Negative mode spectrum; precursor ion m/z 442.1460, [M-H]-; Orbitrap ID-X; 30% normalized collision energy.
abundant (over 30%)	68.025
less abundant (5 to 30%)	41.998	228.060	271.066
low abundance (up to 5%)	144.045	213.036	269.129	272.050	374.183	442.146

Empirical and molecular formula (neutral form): C23H21N7OS. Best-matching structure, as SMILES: Cc1nn(C)c2nc(-c3cccs3)cc(C(=O)NCc3ccccc3Cn3cncn3)c12.
